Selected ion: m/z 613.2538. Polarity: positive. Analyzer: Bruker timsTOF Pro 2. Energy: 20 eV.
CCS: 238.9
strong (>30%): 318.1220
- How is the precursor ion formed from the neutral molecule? [2M+Na]+
- Neutral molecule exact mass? 295.1321
- What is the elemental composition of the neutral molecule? C17H17N3O2
